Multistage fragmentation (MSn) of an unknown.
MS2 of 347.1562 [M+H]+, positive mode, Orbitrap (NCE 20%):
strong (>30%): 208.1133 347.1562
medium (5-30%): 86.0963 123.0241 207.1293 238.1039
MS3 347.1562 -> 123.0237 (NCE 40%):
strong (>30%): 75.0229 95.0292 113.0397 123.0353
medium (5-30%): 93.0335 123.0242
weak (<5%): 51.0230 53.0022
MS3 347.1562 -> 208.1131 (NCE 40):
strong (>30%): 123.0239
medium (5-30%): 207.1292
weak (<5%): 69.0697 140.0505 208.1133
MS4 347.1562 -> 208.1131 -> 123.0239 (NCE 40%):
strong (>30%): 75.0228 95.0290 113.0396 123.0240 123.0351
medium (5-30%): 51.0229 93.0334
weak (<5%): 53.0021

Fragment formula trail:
C19H21F2N2O2+ -(C12H17FN2O)-> C7H4FO+
C19H21F2N2O2+ -(C7H6FNO)-> C12H15FNO+ -(C5H11N)-> C7H4FO+
{"formula": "C19H20F2N2O2", "smiles": "C(=O)(NCC(C)(C)CNC(=O)c1ccccc1F)c1ccccc1F", "name": "2-fluoro-N-{3-[(2-fluorobenzoyl)amino]-2,2-dimethylpropyl}benzamide"}
